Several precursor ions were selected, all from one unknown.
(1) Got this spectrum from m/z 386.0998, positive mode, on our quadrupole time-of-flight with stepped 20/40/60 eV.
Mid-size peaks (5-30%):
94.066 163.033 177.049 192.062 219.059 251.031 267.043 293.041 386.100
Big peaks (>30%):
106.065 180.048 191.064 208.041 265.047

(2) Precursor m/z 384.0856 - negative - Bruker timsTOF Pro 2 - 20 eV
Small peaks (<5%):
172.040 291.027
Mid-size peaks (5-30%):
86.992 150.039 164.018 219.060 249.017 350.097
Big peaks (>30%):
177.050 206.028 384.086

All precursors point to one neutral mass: 385.0925 from 386.0998 as [M+H]+; 385.0929 from 384.0856 as [M-H]-.
1. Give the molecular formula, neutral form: C19H19N3O2S2
2. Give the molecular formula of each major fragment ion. from the [M+H]+ precursor, 265.047 C12H13N2OS2+; 191.064 C10H11N2S+; 180.048 C9H10NOS+; 163.033 C8H7N2S+; 106.065 C7H8N+
3. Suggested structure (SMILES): C1CCc2sc3nc(CSCC(=O)Nc4ccccc4)[nH]c(=O)c3c2C1
